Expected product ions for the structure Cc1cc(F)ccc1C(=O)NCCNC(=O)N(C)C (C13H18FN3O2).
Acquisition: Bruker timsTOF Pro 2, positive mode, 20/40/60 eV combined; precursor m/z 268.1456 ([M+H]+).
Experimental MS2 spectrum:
223.0888: 10,
137.0408: 100,
115.0874: 3,
109.0457: 44,
83.0301: 10
